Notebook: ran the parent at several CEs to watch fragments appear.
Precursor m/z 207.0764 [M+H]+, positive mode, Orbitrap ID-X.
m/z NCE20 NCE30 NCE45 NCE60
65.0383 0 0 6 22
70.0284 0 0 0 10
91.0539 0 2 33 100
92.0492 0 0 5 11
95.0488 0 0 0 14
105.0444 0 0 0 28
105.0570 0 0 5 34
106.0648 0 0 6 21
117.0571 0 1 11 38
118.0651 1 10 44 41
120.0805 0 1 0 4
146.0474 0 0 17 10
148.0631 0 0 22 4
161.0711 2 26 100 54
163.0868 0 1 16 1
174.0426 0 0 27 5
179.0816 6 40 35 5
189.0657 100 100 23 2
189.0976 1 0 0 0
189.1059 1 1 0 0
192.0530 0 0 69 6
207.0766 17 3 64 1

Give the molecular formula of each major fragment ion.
192.0530 C9H8N2O3+; 189.0657 C10H9N2O2+; 179.0816 C9H11N2O2+; 174.0426 C9H6N2O2+; 163.0868 C9H11N2O+; 161.0711 C9H9N2O+; 148.0631 C8H8N2O+; 146.0474 C8H6N2O+
Anyone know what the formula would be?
C10H10N2O3
2D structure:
O=C(O)c1cccc(N2CCNC2=O)c1
